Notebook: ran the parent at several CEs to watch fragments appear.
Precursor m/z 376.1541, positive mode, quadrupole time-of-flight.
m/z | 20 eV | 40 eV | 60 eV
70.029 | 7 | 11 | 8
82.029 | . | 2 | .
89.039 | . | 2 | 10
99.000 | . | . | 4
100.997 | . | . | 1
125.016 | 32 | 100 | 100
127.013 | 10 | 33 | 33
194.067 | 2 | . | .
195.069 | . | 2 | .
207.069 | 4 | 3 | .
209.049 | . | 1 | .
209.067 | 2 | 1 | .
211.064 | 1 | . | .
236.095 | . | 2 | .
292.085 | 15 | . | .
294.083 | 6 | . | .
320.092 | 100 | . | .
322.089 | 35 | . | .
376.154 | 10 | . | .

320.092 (C14H15ClN5O2+) is most intense at low collision energy but is overtaken by 125.016 (C7H6Cl+) at high collision energy.
1. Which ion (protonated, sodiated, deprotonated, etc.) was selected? [M+H]+
2. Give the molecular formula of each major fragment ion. 320.092 C14H15ClN5O2+; 125.016 C7H6Cl+; 89.039 C7H5+; 70.029 C3H4NO+
3. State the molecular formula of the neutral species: C18H22ClN5O2
4. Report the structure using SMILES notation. c1cc(CN2CCN(C(=O)c3cn(C(C)(C)C)nn3)CC2=O)ccc1Cl
5. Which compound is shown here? 4-(1-tert-butyl-1H-1,2,3-triazole-4-carbonyl)-1-[(4-chlorophenyl)methyl]piperazin-2-one
